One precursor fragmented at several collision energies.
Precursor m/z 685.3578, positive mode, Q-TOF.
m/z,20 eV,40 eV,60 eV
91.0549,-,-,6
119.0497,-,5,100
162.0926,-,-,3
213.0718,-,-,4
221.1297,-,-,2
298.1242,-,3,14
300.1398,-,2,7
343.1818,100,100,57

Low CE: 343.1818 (C20H24FN2O2+) most intense. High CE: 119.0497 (C8H7O+) most intense.
Q: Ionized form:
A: [2M+H]+
Q: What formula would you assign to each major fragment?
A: 343.1818 C20H24FN2O2+, 298.1242 C18H17FNO2+, 119.0497 C8H7O+
Q: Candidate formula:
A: C20H23FN2O2
Q: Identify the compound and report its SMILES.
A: CN(C)Cc1cccc(C(=O)N2CC(O)CC2c2ccc(F)cc2)c1
